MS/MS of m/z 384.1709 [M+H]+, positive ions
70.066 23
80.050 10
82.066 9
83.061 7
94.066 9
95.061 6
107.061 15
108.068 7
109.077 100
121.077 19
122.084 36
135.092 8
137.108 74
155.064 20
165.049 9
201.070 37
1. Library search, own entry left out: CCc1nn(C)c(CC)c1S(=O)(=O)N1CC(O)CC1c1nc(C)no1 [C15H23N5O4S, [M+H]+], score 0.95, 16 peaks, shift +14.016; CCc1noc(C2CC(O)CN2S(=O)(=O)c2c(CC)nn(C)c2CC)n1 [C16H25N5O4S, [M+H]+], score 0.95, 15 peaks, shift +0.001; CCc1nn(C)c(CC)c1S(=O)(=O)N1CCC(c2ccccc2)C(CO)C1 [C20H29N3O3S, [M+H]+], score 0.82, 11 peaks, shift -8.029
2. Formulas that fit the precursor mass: C17H21N9S (-1.1 ppm), C16H25N5O4S (+2.3 ppm), C13H27ClFN7OS (-8.9 ppm); 83 CHNOPSFCl formulas within 10 ppm
3. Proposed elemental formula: C16H25N5O4S
4. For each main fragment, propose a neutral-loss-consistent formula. 155.064 C7H11N2S+, 137.108 C8H13N2+, 122.084 C7H10N2+, 109.077 C6H9N2+, 70.066 C4H8N+
5. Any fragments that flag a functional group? 70.066 = pyrrolinium (proline/pyrrolidine immonium)
6. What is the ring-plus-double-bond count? 7
7. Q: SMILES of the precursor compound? CCc1nn(C)c(CC)c1S(=O)(=O)N1CC(OC)CC1c1nc(C)no1
8. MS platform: Bruker timsTOF Pro 2
9. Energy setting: 60 eV
10. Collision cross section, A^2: 180.4
